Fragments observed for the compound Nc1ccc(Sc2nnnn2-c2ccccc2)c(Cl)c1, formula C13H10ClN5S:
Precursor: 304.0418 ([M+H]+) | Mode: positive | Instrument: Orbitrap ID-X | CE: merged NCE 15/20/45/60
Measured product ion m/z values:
strong (>30%): 123.0134 [C6H5NS+] 157.9825 [C6H5ClNS+]
medium (5-30%): 114.0102 125.0152 [C7H6Cl+] 304.0415 [C13H11ClN5S+]
weak (<5%): 122.0057 [C6H4NS+] 261.0248
